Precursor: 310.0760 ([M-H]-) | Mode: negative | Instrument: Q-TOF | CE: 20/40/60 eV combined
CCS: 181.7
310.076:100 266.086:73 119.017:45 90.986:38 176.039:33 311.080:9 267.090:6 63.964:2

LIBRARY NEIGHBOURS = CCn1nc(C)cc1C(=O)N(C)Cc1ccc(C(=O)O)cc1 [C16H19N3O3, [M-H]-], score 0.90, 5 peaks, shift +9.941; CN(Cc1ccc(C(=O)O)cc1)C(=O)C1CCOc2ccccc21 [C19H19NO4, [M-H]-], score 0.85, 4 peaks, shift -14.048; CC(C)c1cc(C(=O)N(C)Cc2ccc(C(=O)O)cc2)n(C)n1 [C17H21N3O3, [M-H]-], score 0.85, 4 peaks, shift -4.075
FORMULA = C14H17NO5S
NAME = 4-{[1-(1,1-dioxo-1lambda6-thiolan-2-yl)-N-methylformamido]methyl}benzoic acid
SMILES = CN(Cc1ccc(C(=O)O)cc1)C(=O)C1CCCS1(=O)=O
